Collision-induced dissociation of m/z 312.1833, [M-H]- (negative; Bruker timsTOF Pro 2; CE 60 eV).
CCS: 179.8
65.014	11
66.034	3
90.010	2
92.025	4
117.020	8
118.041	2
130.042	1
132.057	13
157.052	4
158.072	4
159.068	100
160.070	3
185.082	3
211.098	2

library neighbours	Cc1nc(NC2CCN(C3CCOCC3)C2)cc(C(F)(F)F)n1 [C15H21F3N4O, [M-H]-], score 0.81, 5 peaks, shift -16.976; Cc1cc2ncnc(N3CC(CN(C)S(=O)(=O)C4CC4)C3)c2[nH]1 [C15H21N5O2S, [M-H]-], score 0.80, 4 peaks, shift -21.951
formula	C17H23N5O
precursor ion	C17H22N5O-
rdbe	9
name	6-{[(2S,3R)-2-tert-butyl-6-oxopiperidin-3-yl]amino}-2-cyclopropylpyrimidine-4-carbonitrile
smiles	CC(C)(C)C1NC(=O)CCC1Nc1cc(C#N)nc(C2CC2)n1
